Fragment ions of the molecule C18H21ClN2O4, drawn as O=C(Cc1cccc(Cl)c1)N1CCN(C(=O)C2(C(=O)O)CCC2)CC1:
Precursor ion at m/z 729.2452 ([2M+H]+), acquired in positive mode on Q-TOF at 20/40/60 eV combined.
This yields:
87.0920 / 4 (C4H11N2+)
113.0705 / 4 (C5H9N2O+)
195.1138 / 7
213.1244 / 7 (C10H17N2O3+)
239.0948 / 27 (C12H16ClN2O+)
319.1217 / 14 (C17H20ClN2O2+)
321.1373 / 10 (C17H22ClN2O2+)
365.1268 / 100 (C18H22ClN2O4+)
CCS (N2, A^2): 251.5
